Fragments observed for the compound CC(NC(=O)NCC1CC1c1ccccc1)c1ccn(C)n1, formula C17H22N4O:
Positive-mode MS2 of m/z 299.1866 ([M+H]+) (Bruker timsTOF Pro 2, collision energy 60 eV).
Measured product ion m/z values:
	(80.050 2.2)
	(81.045 2.4)
	(82.066 6.8)
	(83.062 8.3)
	(91.055 14.9)
	(94.053 2.2)
	(109.077 100.0)
	(115.055 2.1)
	(116.062 2.7)
